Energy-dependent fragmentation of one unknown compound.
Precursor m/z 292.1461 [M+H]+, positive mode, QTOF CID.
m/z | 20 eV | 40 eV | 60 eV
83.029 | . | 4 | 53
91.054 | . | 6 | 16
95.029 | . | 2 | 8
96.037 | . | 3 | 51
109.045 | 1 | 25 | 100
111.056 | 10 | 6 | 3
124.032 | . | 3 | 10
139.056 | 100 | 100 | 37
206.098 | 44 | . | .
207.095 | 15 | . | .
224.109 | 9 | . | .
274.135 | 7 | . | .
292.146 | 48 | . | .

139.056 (C8H8FO+) dominates at low energy and 109.045 (C7H6F+) at high energy.
Annotated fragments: 206.098 C12H13FNO+, 139.056 C8H8FO+, 109.045 C7H6F+, 96.037 C6H5F+, 91.054 C7H7+, 83.029 C5H4F+
Q: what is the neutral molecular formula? C15H18FN3O2
Please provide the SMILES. COc1ccc(F)c(CNC2CC(O)C2n2cccn2)c1
